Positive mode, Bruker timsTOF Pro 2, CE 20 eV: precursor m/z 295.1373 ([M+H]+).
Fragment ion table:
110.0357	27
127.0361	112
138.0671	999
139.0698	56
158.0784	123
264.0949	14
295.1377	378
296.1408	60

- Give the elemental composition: C14H16F2N4O
- SMILES: CCn1cc(NC(=O)N(C)Cc2ccc(F)cc2F)cn1
